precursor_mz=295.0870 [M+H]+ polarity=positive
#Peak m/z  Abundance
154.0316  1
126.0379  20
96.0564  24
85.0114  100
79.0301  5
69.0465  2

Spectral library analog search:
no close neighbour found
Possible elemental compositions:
C17H11FN2O2 (-2.5 ppm), C12H14N4O3S (+3.6 ppm), C10H16F5O2P (-3.7 ppm), C10H11FN8S (-4.8 ppm); 51 CHNOPSFCl formulas within 10 ppm
Composition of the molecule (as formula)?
C12H14N4O3S
Neutral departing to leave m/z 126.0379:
C6H7N3O3
Inferred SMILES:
c1(C)sc(C)nc1CC(=O)Nc1ccn(CC(=O)O)n1
Instrument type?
Bruker timsTOF Pro 2
Energy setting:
60 eV
